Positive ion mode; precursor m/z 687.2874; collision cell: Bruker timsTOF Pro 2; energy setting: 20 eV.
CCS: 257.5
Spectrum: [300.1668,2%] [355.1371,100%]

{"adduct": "[2M+Na]+", "formula": "C16H20N4O4"}
